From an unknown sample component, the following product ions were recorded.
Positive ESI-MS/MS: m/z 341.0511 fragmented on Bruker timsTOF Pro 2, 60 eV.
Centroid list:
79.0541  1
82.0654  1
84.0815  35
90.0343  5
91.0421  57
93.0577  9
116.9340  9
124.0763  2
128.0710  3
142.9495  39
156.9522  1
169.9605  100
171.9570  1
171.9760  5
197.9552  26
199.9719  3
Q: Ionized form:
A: [M+H]+
Q: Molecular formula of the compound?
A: C14H17BrN2O3
Q: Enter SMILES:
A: Cc1c(Br)cncc1C(=O)N1CCCCC1CC(=O)O
